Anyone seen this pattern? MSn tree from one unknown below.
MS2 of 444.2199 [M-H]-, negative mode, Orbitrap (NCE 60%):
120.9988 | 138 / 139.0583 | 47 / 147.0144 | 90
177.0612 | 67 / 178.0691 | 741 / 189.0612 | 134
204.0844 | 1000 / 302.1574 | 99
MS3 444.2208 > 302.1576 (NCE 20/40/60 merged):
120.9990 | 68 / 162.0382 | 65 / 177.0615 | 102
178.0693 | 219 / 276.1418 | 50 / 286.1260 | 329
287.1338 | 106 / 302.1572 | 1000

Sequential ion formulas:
C25H34NO4S- -(C7H10O3)-> C18H24NOS-
{"formula": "C25H35NO4S", "smiles": "CC1CCC(C(=O)N(c2cc(C#CC(C)(C)C)sc2C(=O)O)C2CCC(O)CC2)CC1", "name": "Lomibuvir"}
